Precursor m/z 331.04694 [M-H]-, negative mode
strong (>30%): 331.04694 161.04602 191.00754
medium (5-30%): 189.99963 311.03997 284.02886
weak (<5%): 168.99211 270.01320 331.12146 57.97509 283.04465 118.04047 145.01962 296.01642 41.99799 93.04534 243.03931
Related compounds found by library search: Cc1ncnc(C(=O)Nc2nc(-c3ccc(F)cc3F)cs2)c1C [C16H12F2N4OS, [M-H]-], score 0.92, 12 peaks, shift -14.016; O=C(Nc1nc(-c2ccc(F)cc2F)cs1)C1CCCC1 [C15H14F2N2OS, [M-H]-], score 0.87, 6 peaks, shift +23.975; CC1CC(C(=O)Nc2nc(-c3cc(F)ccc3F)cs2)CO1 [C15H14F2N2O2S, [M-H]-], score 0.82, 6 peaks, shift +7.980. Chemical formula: C15H10F2N4OS. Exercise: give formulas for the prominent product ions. 311.03997 C15H8FN4OS-; 191.00754 C9H4FN2S-; 189.99963 C9H3FN2S-. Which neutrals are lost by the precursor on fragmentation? FH (hydrogen fluoride) to 311.03997. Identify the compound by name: N-[4-(2,4-Difluorophenyl)-1,3-thiazol-2-yl]-6-methylpyrazine-2-carboxamide. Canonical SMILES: Cc1cncc(C(=O)Nc2nc(-c3ccc(F)cc3F)cs2)n1. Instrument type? Orbitrap ID-X. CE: stepped or merged NCE 20/45/60.
